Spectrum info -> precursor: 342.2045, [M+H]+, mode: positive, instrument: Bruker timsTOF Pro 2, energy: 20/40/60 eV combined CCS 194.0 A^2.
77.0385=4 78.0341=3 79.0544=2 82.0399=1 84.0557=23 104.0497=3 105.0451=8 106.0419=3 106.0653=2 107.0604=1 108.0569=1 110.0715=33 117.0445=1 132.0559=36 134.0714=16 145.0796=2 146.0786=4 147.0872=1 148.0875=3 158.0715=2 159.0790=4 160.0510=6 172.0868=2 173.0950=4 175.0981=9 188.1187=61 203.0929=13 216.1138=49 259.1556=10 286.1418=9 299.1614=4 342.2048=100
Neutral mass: 341.1964
Candidate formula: C17H23N7O
Structure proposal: CCC(C)n1ncc2c(C(=O)NC(C)c3nncn3C)cc(C)nc21
